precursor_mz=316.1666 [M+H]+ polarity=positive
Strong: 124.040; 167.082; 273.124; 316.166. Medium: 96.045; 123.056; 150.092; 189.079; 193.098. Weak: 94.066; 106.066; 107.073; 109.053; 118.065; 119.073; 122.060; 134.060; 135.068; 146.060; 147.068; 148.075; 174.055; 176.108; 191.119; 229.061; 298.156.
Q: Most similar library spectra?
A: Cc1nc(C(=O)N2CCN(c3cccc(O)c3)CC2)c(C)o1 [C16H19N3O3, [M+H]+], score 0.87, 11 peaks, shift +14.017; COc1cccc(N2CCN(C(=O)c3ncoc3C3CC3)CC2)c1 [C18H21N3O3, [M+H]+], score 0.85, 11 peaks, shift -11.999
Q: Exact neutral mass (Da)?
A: 315.1583
Q: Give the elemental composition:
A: C17H21N3O3
Q: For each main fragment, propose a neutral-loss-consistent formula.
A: 273.124 C15H17N2O3+; 193.098 C10H13N2O2+; 167.082 C8H11N2O2+; 124.040 C6H6NO2+; 96.045 C5H6NO+
Q: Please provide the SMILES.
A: CCc1nc(C(=O)N2CCN(c3cccc(OC)c3)CC2)co1
Q: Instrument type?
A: Bruker timsTOF Pro 2
Q: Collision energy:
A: stepped 20/40/60 eV
Q: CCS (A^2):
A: 180.5
